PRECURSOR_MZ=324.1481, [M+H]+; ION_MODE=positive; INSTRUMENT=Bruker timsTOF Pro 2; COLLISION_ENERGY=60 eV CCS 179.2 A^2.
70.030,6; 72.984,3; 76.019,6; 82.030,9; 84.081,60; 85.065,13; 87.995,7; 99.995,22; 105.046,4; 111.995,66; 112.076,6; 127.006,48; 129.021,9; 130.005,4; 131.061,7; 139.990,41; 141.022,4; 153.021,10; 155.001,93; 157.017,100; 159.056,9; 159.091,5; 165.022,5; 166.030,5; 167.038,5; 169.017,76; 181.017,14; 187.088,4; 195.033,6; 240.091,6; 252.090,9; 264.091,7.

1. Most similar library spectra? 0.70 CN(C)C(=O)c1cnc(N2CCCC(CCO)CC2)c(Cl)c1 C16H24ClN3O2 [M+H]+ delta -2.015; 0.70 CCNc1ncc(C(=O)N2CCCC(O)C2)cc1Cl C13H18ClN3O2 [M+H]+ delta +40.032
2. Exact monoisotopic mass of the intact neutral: 323.1401
3. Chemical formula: C16H22ClN3O2
4. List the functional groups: amide; pyridine; piperidine; aryl chloride
5. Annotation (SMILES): O1CCCC1CNc1ncc(C(=O)N2CCCCC2)cc1Cl
